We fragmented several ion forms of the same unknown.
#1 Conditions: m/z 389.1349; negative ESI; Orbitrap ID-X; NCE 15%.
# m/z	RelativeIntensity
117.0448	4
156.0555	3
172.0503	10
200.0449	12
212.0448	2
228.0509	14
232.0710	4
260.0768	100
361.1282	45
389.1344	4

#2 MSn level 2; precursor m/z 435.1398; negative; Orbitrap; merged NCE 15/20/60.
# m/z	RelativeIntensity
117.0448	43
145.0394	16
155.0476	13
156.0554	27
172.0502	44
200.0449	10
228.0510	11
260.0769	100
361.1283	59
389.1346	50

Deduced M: 390.1422 from 389.1349 as [M-H]-, 390.1416 from 435.1398 as [M+HCOO]-.
Which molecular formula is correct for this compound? C20H18N6O3. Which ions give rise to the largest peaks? from the [M-H]- precursor, 260.0768 C11H10N5O3-; 228.0509 C10H6N5O2-. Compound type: Benzenoids > Benzene and substituted derivatives. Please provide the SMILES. COC(=O)C(Cc1c[nH]c2ccccc12)NC(=O)c1ccc(-n2cnnn2)cc1.
